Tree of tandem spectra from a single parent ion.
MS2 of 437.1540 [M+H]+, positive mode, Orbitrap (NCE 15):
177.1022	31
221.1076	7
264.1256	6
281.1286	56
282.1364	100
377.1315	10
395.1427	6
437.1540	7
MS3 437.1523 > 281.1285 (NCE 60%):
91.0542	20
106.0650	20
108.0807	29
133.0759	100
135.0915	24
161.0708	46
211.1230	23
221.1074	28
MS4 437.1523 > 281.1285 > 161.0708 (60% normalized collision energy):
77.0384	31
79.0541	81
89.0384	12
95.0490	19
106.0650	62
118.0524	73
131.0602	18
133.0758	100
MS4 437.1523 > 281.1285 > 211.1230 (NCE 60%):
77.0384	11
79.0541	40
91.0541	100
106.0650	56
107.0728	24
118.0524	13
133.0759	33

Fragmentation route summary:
C24H25N2O4S+ -(C7H8O2S)-> C17H17N2O2+ -(C8H8O)-> C9H9N2O+
C24H25N2O4S+ -(C7H8O2S)-> C17H17N2O2+ -(C3H2O2)-> C14H15N2+
1. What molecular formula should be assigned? C24H24N2O4S
2. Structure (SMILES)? CC(=O)Nc1ccc(C)cc1N(CC(=O)c1ccccc1)S(=O)(=O)c1ccc(C)cc1
